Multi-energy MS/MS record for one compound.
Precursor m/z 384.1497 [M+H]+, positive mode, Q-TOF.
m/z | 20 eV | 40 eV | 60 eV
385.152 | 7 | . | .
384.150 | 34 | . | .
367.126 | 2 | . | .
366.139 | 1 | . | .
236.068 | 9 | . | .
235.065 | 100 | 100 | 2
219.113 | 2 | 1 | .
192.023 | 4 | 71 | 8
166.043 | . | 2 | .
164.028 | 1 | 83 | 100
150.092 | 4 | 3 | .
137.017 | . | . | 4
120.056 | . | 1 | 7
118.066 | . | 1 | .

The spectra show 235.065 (C10H11N4OS+) as the strongest signal at low energy, with 164.028 (C7H6N3S+) taking its place at high energy.
{"fragments": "235.065 C10H11N4OS+; 192.023 C8H6N3OS+; 164.028 C7H6N3S+", "formula": "C19H21N5O2S", "smiles": "COc1ccccc1C1CNCCN1C(=O)c1cnc(-c2cnn(C)c2)s1"}
